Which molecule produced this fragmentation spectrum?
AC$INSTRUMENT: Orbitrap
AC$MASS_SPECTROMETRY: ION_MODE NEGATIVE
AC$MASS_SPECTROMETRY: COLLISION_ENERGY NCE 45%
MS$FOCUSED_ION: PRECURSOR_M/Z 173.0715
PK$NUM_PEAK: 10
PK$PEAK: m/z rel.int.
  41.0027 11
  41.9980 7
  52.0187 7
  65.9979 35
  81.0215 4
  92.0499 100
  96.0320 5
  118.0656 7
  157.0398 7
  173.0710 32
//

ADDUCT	[M-H]-
FORMULA	C10H10N2O
SMILES	CC1=NN(c2ccccc2)C(=O)C1
NAME	edaravone
REPORTED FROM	Homo sapiens
